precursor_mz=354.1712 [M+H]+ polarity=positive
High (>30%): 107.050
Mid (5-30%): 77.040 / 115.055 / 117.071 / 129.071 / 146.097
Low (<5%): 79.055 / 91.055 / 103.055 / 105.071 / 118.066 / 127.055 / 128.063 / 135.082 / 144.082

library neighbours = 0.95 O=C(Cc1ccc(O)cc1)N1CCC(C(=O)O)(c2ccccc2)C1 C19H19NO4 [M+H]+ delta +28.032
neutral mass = 353.1627
formula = C21H23NO4
smiles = CCOc1ccc(CC(=O)N2CCC(C(=O)O)(c3ccccc3)C2)cc1
instrument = Bruker timsTOF Pro 2
collision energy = 60 eV
ccs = 190.6
